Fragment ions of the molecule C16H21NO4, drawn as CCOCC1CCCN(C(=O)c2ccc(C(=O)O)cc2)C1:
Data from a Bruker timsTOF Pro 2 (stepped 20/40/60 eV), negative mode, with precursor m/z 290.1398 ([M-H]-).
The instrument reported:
# big peaks (> 30 %)
188.1079 [C12H14NO-]; 246.1502 [C15H20NO2-]; 290.1405 [C16H20NO4-]
# mid-size peaks (5–30 %)
112.0779 [C6H10NO-]; 120.0457 [C7H6NO-]
# small peaks (≤ 5 %)
77.0398 [C6H5-]; 83.0489; 200.1098 [C13H14NO-]
CCS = 180.7
